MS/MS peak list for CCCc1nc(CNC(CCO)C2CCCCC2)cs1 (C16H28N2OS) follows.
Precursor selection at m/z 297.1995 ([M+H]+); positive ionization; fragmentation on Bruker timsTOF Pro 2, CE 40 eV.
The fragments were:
M/Z|RelativeIntensity|label
67.055|3|C5H7+
70.996|14|
79.055|5|C6H7+
81.071|22|C6H9+
95.086|7|C7H11+
125.030|4|C6H7NS+
140.054|100|C7H10NS+
